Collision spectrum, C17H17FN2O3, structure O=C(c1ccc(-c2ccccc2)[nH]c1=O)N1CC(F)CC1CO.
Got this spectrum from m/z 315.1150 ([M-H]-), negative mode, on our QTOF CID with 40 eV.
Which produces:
  141.0583 / 3 "C10H7N-"
  170.0612 / 100 "C11H8NO-"
  214.0516 / 16
  247.0877 / 4 "C16H11N2O-"
  265.0985 / 5 "C16H13N2O2-"
